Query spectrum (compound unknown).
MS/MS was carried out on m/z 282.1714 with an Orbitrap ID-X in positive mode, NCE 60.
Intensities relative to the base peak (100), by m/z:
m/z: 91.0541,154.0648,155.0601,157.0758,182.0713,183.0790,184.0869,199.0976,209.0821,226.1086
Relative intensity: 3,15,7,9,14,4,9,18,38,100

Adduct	[M+H]+
Formula	C16H19N5
Smiles	Cc1ccc(-c2nn(C(C)(C)C)c3ncnc(N)c23)cc1
